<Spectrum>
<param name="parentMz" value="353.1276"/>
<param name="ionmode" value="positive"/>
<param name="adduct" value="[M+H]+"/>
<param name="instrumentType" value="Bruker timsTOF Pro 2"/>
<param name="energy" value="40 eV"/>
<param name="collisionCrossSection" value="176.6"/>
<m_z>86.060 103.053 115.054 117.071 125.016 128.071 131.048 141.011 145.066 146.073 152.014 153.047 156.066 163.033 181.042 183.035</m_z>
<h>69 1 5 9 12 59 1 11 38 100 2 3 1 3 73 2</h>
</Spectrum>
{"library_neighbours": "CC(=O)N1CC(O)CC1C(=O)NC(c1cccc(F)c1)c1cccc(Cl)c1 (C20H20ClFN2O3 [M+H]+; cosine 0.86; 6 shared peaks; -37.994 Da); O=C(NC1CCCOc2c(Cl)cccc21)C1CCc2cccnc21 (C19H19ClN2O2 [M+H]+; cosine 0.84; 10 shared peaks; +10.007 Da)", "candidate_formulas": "C13H22FN2O6P (+1.1 ppm), C17H21ClN2O4 (+3.8 ppm), C16H21N2O5P (+4.3 ppm), C11H22F2O10 (+6.3 ppm), C16H18F2N4OS (+9.6 ppm); 87 CHNOPSFCl formulas within 10 ppm", "formula": "C17H21ClN2O4", "diagnostic_ions": "125.016 = chlorobenzyl", "groups": "amide; alcohol; benzene ring; pyrrolidine; aryl chloride", "smiles": "CC(=O)N1CC(O)CC1C(=O)NC1CCCOc2c(Cl)cccc21"}
